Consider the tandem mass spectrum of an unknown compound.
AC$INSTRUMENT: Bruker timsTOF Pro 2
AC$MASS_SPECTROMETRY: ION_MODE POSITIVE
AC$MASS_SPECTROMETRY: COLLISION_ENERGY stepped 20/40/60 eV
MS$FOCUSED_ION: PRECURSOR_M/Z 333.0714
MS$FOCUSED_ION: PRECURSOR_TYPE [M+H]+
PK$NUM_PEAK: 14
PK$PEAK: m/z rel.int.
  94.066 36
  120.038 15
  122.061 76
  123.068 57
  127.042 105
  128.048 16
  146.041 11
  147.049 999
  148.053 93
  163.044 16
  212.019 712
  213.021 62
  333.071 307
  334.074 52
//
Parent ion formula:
C16H14FN2O3S+
Base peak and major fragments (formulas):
212.019 C9H7FNO2S+; 123.068 C7H9NO+
Precursor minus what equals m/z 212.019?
C7H7NO
Formula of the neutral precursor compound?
C16H13FN2O3S
Substructures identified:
phenol, aniline nitrogen, sulfonamide, benzene ring, pyridine, aryl fluoride
Deduced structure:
Cc1cccc(O)c1NS(=O)(=O)c1ccc(F)c2ncccc12
